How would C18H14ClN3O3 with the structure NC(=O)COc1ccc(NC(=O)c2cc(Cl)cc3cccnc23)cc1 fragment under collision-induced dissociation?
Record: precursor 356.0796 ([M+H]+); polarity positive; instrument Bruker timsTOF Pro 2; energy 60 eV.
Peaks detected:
m/z 281.047 | rel_int 4 | ann C16H10ClN2O+
m/z 252.044 | rel_int 4
m/z 251.037 | rel_int 8 | ann C15H8ClN2+
m/z 217.075 | rel_int 5 | ann C15H9N2+
m/z 216.068 | rel_int 5 | ann C15H8N2+
m/z 190.006 | rel_int 25 | ann C10H5ClNO+
m/z 162.011 | rel_int 100 | ann C9H5ClN+
m/z 154.040 | rel_int 5
m/z 135.000 | rel_int 4
m/z 127.042 | rel_int 40 | ann C9H5N+
m/z 126.034 | rel_int 16 | ann C9H4N+
Ion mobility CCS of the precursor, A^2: 190.0
